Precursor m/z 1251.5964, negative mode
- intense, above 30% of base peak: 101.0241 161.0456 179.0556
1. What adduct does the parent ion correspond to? [M+HCOO]-
2. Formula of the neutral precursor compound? C58H94O26
3. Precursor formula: C59H95O28-
4. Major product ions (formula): 179.0556 C6H11O6-; 161.0456 C6H9O5-; 101.0241 C4H5O3-
5. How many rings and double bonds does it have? 12
6. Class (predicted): Steroids and steroid derivatives / Steroidal glycosides
7. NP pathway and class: Terpenoids / Steroids / Pregnane steroids
8. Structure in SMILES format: CC=C(C)C(=O)OC1C(C)OC(OC2C(C)OC(OC3CCC4(C)C(=CCC5C4CCC4(C)C(C(C)OC6OC(COC7OC(COC8OC(CO)C(O)C(O)C8O)C(O)C(O)C7O)C(O)C(O)C6O)CCC54O)C3)CC2OC)C(O)C1OC
9. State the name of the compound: Hoodigoside L
10. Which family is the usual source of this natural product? Apocynaceae
11. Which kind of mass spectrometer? Orbitrap ID-X
12. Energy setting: NCE 20
